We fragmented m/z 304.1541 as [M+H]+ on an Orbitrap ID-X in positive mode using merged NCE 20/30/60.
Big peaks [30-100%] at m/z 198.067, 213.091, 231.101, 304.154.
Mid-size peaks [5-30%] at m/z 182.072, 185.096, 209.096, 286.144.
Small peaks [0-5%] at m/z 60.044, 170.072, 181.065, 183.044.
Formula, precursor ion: C17H22NO4+. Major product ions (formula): 231.101 C14H15O3+, 213.091 C14H13O2+, 209.096 C15H13O+, 198.067 C13H10O2+, 182.072 C13H10O+. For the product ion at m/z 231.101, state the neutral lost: C3H7NO. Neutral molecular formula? C17H21NO4. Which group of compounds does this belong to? Alkaloids and derivatives / Amaryllidaceae alkaloids. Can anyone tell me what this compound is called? Galanthamine N-Oxide. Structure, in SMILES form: COc1ccc2c3c1OC1CC(O)C=CC31CC[N+](C)([O-])C2. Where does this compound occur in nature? Lycoris sanguinea, Lycoris radiata, Lycoris incarnata.
